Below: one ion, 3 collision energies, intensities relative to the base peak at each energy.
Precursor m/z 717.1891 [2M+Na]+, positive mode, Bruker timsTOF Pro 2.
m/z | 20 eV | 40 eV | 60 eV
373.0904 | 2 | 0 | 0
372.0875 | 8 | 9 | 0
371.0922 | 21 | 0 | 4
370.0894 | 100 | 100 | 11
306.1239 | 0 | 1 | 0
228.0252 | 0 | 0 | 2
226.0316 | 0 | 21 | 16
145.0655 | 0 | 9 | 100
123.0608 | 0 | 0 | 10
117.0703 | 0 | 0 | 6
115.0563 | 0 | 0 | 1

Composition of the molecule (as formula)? C18H18FNO3S
Translate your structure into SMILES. Cc1ccc(CS(=O)(=O)NC(C)c2cc3ccccc3o2)c(F)c1
